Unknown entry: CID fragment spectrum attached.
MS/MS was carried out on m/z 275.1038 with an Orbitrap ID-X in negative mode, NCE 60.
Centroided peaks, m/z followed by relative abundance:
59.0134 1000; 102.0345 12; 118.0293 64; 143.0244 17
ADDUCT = [M-H]-
FORMULA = C14H16N2O4
SMILES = CC(=O)N(O)C1c2cc(C#N)ccc2OC(C)(C)C1O
